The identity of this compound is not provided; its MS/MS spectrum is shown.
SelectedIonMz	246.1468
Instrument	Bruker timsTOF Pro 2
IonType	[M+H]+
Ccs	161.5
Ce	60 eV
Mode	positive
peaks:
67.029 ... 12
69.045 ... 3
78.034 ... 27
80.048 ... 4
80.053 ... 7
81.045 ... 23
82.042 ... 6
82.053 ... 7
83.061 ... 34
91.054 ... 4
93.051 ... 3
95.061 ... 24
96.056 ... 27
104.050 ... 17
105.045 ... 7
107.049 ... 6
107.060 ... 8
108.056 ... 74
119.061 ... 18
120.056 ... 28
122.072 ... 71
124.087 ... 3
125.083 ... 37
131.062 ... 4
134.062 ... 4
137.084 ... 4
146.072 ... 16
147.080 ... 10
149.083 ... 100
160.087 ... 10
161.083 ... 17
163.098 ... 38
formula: C11H15N7
smiles: Cc1cc(NC2CCc3ncnn3C2)nc(N)n1
